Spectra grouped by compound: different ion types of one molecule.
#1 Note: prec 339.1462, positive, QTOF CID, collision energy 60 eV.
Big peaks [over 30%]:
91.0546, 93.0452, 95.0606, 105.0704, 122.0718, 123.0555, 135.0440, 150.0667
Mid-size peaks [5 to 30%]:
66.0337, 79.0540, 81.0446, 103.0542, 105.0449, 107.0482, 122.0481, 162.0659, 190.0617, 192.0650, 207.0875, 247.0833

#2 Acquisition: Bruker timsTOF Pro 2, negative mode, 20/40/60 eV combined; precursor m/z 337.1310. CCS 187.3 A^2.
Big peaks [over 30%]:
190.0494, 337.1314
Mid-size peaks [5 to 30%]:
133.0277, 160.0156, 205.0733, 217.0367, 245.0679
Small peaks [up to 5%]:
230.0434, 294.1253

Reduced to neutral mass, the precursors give 338.1389 from 339.1462 as [M+H]+, 338.1383 from 337.1310 as [M-H]-.
{"formula": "C18H18N4O3", "fragments": "from the [M-H]- precursor, 245.0679 C11H9N4O3-; 217.0367 C9H5N4O3-; 205.0733 C9H9N4O2-", "smiles": "Cn1c(=O)c2cc(NC(=O)CCc3ccccc3)cnc2n(C)c1=O"}
